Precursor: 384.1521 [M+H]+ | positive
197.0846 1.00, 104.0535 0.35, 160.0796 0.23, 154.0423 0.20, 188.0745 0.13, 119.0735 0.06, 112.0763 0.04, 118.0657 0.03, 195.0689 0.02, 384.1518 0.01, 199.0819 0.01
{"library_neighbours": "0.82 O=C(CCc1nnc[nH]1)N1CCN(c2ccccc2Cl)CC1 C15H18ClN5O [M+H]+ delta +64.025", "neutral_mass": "383.1434", "candidate_formulas": "C18H20F3N3O3 (-2.2 ppm), C18H26ClN3O2S (+3.6 ppm), C27H17N3 (+6.7 ppm), C12H22F5N3O5 (-8.2 ppm); 102 CHNOPSFCl formulas within 10 ppm", "formula": "C18H26ClN3O2S", "fragments": "197.0846 C10H14ClN2+; 188.0745 C8H14NO2S+; 160.0796 C7H14NOS+; 154.0423 C8H9ClN+; 119.0735 C8H9N+; 118.0657 C8H8N+; 112.0763 C6H10NO+; 104.0535 C4H10NS+", "smiles": "C(CC(NC(=O)CC)C(=O)N1CCN(c2cccc(Cl)c2)CC1)SC", "instrument": "Bruker timsTOF Pro 2", "collision_energy": "20/40/60 eV combined"}
